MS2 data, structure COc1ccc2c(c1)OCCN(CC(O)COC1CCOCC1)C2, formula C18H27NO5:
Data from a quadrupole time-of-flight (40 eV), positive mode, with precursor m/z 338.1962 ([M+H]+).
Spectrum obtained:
- abundant: 202.1442,130.0867,118.0869,100.0761
- less abundant: 165.0917,163.0757,151.0759,139.0757,137.0602,135.0808,116.0712,98.0607,86.0609,85.0656,67.0549
- low abundance: 236.1279,112.0765,105.0706,83.0498,70.0659
Collision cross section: 178.1
